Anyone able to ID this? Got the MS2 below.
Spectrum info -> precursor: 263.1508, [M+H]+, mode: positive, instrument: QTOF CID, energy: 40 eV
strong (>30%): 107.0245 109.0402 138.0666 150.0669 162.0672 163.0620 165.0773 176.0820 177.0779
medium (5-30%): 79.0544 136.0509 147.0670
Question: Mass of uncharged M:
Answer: 262.1430
Question: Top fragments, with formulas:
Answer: 177.0779 C8H9N4O+; 176.0820 C9H10N3O+; 165.0773 C7H9N4O+; 163.0620 C7H7N4O+; 162.0672 C8H8N3O+
Question: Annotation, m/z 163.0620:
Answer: C7H7N4O+
Question: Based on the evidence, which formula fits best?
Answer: C13H18N4O2
Question: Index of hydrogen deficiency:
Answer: 7
Question: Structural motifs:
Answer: aniline nitrogen; pyrimidine
Question: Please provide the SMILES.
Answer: n1oc2ncnc(N(C)CC3CCCOC3)c2c1C
